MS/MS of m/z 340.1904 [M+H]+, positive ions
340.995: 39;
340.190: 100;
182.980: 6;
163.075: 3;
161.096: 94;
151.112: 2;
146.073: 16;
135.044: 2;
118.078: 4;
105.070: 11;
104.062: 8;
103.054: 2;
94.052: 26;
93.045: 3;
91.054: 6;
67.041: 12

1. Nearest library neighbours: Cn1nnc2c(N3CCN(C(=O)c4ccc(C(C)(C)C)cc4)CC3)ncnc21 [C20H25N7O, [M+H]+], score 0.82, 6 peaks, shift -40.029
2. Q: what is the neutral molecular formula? C21H25NO3
3. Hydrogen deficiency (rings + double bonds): 10
4. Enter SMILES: CCCc1cc2c(cc1NC(=O)c1ccc(C(C)(C)C)cc1)OCO2
5. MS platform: Orbitrap ID-X
6. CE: NCE 15/20/60 merged
